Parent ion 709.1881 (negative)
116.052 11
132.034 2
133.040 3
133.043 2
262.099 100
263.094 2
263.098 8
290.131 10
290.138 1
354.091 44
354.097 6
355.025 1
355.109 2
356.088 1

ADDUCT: [2M-H]-
FORMULA: C18H17N3O3S
FRAGMENTS: 262.099 C16H12N3O-, 116.052 C8H6N-
NAME: 4-cyano-N-[3-(1,1-dioxo-1lambda6,2-thiazolidin-2-yl)phenyl]-2-methylbenzamide
SMILES: Cc1cc(C#N)ccc1C(=O)Nc1cccc(N2CCCS2(=O)=O)c1
INSTRUMENT: Bruker timsTOF Pro 2
COLLISION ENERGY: 60 eV
CCS: 261.2
